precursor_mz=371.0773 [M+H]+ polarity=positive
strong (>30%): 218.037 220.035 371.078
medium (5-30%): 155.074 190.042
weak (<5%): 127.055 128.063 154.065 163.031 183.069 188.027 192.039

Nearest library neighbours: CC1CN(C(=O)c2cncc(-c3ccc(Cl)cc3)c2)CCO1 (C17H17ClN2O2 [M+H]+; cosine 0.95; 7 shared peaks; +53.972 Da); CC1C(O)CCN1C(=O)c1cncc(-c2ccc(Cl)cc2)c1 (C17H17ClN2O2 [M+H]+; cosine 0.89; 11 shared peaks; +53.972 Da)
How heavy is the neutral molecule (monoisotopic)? 370.0696
Provide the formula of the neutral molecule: C17H14ClF3N2O2
Major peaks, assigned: 190.042 C11H9ClN+
Top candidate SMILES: C1N(C(=O)c2cncc(-c3ccc(Cl)cc3)c2)CCC1(O)C(F)(F)F
Instrument: Bruker timsTOF Pro 2
Energy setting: 40 eV
CCS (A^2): 189.2
